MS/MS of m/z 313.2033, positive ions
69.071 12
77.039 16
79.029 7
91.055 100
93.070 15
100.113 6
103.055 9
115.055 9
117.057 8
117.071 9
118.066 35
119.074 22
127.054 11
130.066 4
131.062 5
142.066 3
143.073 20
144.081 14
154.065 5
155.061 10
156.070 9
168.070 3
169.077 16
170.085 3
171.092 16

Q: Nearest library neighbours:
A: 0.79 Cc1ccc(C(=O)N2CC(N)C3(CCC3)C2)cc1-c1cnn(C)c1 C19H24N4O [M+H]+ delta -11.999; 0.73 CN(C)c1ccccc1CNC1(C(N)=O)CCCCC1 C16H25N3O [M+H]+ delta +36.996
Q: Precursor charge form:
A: [M+H]+
Q: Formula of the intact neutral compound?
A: C18H24N4O
Q: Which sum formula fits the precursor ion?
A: C18H25N4O+
Q: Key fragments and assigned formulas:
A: 171.092 C11H11N2+; 169.077 C11H9N2+; 119.074 C8H9N+; 118.066 C8H8N+; 93.070 C7H9+; 91.055 C7H7+; 77.039 C6H5+; 69.071 C5H9+
Q: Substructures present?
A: urea; benzene ring; pyrazole
Q: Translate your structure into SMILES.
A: CN(CC1CCC1)C(=O)NCc1ccc(Cn2cccn2)cc1
Q: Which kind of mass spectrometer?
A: Bruker timsTOF Pro 2
Q: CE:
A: 60 eV
